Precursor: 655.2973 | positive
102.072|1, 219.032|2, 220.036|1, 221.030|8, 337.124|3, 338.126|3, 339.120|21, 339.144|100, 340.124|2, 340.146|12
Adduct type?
[2M+Na]+
Q: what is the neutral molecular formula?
C16H20N4O3
Assign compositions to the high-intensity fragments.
339.144 C16H20N4NaO3+
Instrument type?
Bruker timsTOF Pro 2
CE:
40 eV
Collision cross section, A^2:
245.3
